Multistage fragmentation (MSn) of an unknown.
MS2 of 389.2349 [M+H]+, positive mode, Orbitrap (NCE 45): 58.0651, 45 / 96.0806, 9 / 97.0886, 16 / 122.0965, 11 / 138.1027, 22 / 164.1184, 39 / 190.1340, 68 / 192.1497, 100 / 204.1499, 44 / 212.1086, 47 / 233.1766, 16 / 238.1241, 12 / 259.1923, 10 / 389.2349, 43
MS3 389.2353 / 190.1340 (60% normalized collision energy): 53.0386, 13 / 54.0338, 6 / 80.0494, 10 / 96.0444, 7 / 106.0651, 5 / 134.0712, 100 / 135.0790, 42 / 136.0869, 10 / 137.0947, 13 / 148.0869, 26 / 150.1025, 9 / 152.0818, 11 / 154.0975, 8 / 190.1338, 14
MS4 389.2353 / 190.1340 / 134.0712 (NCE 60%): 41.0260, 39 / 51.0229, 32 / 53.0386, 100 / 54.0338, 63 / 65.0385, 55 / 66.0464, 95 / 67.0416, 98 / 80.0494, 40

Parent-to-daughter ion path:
C21H30FN4O2+, minus C10H14FNO2 gives C11H16N3+, minus C4H8 gives C7H8N3+
{"formula": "C21H29FN4O2", "smiles": "OC(COc1ccccc1F)CN1CCCC(c2nnc3n2CCCCC3)C1"}
